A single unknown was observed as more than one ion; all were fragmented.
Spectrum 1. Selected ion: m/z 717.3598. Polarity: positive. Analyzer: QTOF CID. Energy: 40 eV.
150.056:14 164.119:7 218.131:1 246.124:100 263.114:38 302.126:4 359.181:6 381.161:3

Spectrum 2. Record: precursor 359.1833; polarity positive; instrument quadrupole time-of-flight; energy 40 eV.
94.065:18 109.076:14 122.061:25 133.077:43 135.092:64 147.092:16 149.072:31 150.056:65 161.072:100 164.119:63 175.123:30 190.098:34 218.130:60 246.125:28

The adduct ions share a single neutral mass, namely 358.1763 from 717.3598 as [2M+H]+; 358.1760 from 359.1833 as [M+H]+.
Question: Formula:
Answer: C17H22N6O3
Question: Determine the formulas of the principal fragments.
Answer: from the [M+H]+ precursor, 218.130 C12H16N3O+; 164.119 C9H14N3+; 161.072 C9H9N2O+; 150.056 C8H8NO2+; 135.092 C8H11N2+
Question: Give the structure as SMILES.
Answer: Cc1c(C2C(C(=O)N(C)Cc3ncon3)CC(=O)N2C2CC2)cnn1C
